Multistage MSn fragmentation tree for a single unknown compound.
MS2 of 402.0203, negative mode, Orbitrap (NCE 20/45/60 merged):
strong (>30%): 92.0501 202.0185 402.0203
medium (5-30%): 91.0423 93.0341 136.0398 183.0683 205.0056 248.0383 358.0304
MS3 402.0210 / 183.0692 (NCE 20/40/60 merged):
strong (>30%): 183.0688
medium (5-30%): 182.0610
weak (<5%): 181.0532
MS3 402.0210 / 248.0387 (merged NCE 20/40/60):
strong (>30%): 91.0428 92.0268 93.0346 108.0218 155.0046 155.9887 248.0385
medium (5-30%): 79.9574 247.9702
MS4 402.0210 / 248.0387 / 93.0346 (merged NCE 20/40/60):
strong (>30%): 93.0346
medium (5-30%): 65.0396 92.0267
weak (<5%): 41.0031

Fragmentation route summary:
C19H13ClNO5S-, minus C7H3ClO2 gives C12H10NO3S-, minus C6H5NO2S gives C6H5O-
Fragmented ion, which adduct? [M-H]-. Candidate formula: C19H14ClNO5S. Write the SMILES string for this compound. O=C(O)c1cccc(NS(=O)(=O)c2ccc(Oc3ccccc3Cl)cc2)c1.
